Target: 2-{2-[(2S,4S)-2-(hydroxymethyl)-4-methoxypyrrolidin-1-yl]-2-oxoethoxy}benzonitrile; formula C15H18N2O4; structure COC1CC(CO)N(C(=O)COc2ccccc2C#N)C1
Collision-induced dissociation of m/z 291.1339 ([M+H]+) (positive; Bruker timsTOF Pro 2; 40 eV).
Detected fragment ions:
Mass;RelativeIntensity;assignment
77.040;99;C6H5+
80.050;109;C5H6N+
82.066;441;C5H8N+
84.045;147;C4H6NO+
94.066;295;C6H8N+
97.089;119;C6H11N+
100.076;142;C5H10NO+
102.035;388;C7H4N+
104.050;391;C7H6N+
105.034;77;C7H5O+
112.076;95;C6H10NO+
114.092;177;C6H12NO+
120.046;172;C7H6NO+
123.069;108;C7H9NO+
124.076;77;C7H10NO+
125.084;145;C7H11NO+
126.092;124;C7H12NO+
130.041;123;
132.045;999;C8H6NO+
173.072;126;C10H9N2O+
CCS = 161.8
